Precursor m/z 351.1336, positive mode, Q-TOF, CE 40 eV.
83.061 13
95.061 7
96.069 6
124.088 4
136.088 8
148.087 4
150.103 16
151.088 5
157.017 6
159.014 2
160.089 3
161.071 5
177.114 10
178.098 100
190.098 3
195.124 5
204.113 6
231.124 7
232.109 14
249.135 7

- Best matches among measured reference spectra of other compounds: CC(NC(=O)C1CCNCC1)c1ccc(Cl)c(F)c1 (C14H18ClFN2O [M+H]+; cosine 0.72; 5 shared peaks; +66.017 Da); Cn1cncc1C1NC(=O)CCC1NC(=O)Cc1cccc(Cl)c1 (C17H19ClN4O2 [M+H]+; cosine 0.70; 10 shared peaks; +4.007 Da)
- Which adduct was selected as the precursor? [M+H]+
- Neutral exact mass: 350.1258
- Determine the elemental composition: C15H19ClN6O2
- Which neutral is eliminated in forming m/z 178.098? C6H8ClN3O
- Connectivity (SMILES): Cn1ccnc1C1NC(=O)CCC1NC(=O)CCn1cc(Cl)cn1
